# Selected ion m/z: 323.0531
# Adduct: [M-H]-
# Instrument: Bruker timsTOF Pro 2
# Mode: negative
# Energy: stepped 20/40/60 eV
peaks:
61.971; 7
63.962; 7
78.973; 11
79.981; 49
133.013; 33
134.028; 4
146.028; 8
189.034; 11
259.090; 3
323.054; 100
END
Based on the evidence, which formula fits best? C14H16N2O3S2. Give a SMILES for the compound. C1C(CS(N)(=O)=O)CCN1C(=O)c1cc2ccccc2s1. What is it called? [1-(1-benzothiophene-2-carbonyl)pyrrolidin-3-yl]methanesulfonamide.
